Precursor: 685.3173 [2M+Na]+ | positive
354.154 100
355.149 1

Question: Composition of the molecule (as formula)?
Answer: C16H21N5O3
Question: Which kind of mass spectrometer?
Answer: Bruker timsTOF Pro 2
Question: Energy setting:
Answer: 40 eV
Question: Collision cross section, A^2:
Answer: 251.1
